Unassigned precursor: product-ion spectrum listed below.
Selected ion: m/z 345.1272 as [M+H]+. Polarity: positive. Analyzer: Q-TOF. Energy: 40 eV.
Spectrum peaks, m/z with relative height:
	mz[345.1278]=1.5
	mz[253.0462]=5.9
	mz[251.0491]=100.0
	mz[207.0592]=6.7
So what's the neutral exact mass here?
344.1195
Determine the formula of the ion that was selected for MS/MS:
C18H21N2O3S+
What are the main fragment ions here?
251.0491 C11H11N2O3S+; 207.0592 C10H11N2OS+
Give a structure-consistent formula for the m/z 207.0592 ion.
C10H11N2OS+
What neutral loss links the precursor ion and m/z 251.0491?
C7H10
Give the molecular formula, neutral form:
C18H20N2O3S
What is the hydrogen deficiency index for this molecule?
10
Detected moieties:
ester, thiophene, pyrimidine
In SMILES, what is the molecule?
C1C=CCCC1COC(=O)c1sc2nc3n(c(=O)c2c1C)CCC3
